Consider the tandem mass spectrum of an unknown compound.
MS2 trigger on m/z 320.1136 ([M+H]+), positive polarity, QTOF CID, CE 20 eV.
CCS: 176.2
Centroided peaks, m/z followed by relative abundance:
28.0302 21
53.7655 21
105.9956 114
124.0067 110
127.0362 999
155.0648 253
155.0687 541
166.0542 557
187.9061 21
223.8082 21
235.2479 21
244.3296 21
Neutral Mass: 319.1054
Precursor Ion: C14H20F2NO3S+
Formula: C14H19F2NO3S
Groups: amide, benzene ring, aryl fluoride
Name: N-[1-(2,5-difluorophenyl)propyl]-2-(propane-2-sulfonyl)acetamide
Smiles: CCC(NC(=O)CS(=O)(=O)C(C)C)c1cc(F)ccc1F
